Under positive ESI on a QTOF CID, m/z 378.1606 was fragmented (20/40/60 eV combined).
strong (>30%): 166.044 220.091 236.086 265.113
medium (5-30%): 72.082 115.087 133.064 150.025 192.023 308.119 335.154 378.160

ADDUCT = [M+H]+
NEUTRAL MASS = 377.1522
FRAGMENTS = 308.119 C13H18N5O2S+; 265.113 C12H17N4OS+; 236.086 C11H14N3OS+; 220.091 C11H14N3S+; 166.044 C7H8N3S+
FORMULA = C17H23N5O3S
GROUPS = amide; urea; benzene ring; thiazole
SMILES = CCCC(=O)Nc1nc2ccc(NC(=O)C(CCC)NC(N)=O)cc2s1
NAME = (2R)-N-(2-butanamido-1,3-benzothiazol-6-yl)-2-(carbamoylamino)pentanamide
